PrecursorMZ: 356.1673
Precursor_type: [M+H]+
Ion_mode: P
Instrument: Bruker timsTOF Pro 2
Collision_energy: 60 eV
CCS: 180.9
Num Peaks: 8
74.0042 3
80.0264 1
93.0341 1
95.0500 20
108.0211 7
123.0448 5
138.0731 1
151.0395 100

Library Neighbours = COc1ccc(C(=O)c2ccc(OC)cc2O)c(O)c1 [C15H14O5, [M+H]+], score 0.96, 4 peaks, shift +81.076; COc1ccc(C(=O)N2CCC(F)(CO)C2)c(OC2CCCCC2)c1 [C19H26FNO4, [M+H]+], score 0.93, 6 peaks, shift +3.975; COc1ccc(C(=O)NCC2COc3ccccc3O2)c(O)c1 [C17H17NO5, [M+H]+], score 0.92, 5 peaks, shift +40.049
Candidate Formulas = C18H23F2NO4 (+1.4 ppm), C15H28Cl2FN3O (+1.9 ppm), C12H27FN5O2PS (-1.9 ppm), C8H21F4N7O4 (+2.6 ppm); 51 CHNOPSFCl formulas within 10 ppm
Formula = C18H23F2NO4
Fragments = 151.0395 C8H7O3+
Smiles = COc1ccc(C(=O)N2CCOC(C(F)F)C2)c(OC2CCCC2)c1
